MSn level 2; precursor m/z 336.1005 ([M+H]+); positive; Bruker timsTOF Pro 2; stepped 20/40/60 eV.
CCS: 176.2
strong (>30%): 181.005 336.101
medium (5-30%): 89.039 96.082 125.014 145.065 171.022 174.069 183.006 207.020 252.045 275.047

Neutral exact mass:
335.0924
Calculated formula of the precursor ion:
C17H19ClNO4+
Q: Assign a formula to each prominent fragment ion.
275.047 C15H12ClO3+; 252.045 C12H11ClNO3+; 181.005 C9H6ClO2+; 125.014 C7H6Cl+; 96.082 C6H10N+
Which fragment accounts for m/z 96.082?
C6H10N+
The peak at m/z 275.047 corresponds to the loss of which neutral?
C2H7NO
Notable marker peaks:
125.014 = chlorobenzyl
Which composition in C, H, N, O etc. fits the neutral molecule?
C17H18ClNO4
What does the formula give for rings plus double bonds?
9
Structural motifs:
phenol, tertiary amine, benzene ring, aryl chloride
Top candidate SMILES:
c1(O)cc2oc(=O)cc(CN3CCOCC4(CC4)C3)c2cc1Cl
